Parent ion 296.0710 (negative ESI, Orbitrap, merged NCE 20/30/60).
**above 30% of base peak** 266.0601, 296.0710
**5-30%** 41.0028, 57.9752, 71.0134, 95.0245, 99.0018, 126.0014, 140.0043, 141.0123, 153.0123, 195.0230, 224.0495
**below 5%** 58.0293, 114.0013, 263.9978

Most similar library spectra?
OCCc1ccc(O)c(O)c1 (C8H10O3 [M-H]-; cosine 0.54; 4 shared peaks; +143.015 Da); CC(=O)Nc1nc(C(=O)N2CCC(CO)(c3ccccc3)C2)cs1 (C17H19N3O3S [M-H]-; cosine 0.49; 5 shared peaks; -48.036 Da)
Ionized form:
[M-H]-
MONOISOTOPIC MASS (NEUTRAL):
297.0783
Formulas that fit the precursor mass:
C12H15N3O4S (-0.2 ppm), C12H13ClFN5O (-3.3 ppm), C13H11N7S (-4.7 ppm); 20 CHNOPSFCl formulas within 5 ppm
Formula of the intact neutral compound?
C12H15N3O4S
Parent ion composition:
C12H14N3O4S-
What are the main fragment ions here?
266.0601 C11H12N3O3S-, 224.0495 C9H10N3O2S-, 195.0230 C8H7N2O2S-, 153.0123 C6H5N2OS-, 141.0123 C5H5N2OS-, 140.0043 C5H4N2OS-, 99.0018 C3H3N2S-, 95.0245 C4H3N2O-
Anyone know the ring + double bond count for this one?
7
Proposed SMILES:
CC(=O)N1CC(C(=O)Nc2ncc(C3(O)COC3)s2)C1
